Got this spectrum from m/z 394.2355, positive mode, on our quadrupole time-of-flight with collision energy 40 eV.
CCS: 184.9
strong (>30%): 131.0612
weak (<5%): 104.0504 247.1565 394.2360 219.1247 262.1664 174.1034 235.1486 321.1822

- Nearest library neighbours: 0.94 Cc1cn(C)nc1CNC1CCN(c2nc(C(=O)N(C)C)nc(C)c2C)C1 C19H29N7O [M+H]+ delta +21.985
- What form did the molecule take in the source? [M+H]+
- Molecular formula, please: C21H27N7O
- Which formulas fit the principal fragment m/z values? 131.0612 C8H7N2+
- Annotated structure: Cc1nc(C(=O)N(C)C)nc(N2CCC(NCc3cccn4nccc34)C2)c1C
